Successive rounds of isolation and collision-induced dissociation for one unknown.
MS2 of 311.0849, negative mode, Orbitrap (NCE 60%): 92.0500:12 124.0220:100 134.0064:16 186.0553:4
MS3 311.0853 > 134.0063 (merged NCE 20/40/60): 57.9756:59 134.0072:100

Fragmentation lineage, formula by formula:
C17H15N2O2S- -(C10H11NO2)-> C7H4NS-
adduct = [M-H]-
formula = C17H16N2O2S
smiles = O=C(CC1CSc2ccccc2NC1=O)Nc1ccccc1
